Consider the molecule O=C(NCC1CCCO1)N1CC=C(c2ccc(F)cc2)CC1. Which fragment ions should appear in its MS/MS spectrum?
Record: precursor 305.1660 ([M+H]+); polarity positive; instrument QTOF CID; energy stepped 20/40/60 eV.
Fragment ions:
strong (>30%): 146.053 [C10H7F+] 161.077 [C11H10F+] 204.083 [C12H11FNO+] 305.166 [C17H22FN2O2+]
medium (5-30%): 127.055 [C10H7+] 133.045 [C9H6F+] 145.045 [C10H6F+] 175.056 [C11H8FO+]
Collision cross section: 176.4
